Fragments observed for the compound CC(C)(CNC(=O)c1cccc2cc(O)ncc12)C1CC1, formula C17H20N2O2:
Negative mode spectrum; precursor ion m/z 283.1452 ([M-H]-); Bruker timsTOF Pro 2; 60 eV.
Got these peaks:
143.0374:48[C9H5NO-] 144.0446:25[C9H6NO-] 155.0366:3[C10H5NO-] 156.0448:15[C10H6NO-] 169.0390:2[C10H5N2O-] 172.0385:3[C10H6NO2-] 197.0354:7 198.0436:51 199.0514:100[C11H7N2O2-]
Collision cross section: 176.8
